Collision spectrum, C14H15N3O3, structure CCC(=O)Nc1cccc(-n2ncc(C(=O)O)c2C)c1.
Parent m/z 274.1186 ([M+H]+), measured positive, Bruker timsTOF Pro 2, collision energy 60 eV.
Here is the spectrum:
ProductMz | I
92.051 | 47.9
103.055 | 12.2
104.050 | 23.1
106.065 | 18.3
116.050 | 16.4
117.058 | 20.3
128.050 | 14.3
130.065 | 15.7
131.061 | 39.8
132.069 | 100.0
145.077 | 35.2
157.064 | 16.3
